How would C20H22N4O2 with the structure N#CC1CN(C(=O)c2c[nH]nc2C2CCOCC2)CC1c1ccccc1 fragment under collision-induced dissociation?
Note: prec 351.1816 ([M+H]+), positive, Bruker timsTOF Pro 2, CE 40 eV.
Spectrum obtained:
81.0449	4	C4H5N2+
106.0652	22	C7H8N+
107.0623	8	C6H7N2+
109.0397	5	C5H5N2O+
116.0493	4	C8H6N+
118.0528	5	C7H6N2+
119.0604	6	C7H7N2+
121.0762	13	C7H9N2+
123.0921	7	C7H11N2+
129.0701	9	C10H9+
133.0762	100	C8H9N2+
135.0554	10	C7H7N2O+
135.0919	13	C8H11N2+
137.0714	6	C7H9N2O+
149.0712	18	C8H9N2O+
151.0868	17	C8H11N2O+
156.0811	6	C11H10N+
161.0711	39	C9H9N2O+
163.0868	6	C9H11N2O+
179.0816	13	C9H11N2O2+
